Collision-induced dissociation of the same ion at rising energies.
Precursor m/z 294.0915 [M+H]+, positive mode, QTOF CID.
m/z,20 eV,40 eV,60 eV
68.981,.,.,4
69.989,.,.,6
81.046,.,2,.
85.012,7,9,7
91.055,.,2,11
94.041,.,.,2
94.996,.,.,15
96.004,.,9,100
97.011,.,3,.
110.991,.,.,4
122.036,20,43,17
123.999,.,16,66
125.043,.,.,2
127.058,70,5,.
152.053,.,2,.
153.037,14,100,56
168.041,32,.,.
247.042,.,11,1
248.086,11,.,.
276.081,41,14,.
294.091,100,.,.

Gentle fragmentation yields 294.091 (C13H16N3O3S+) as the main ion, while stronger fragmentation makes 96.004 (C5H4S+) the main ion.
{"formula": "C13H15N3O3S", "smiles": "CCCc1ccc(C(=O)Nc2ccn(CC(=O)O)n2)s1"}
